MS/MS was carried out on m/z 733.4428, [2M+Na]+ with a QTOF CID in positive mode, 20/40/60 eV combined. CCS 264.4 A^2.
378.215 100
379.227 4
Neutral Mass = 355.2260
Formula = C21H29N3O2
Precursor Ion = C42H58N6NaO4+
Fragments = 378.215 C21H29N3NaO2+
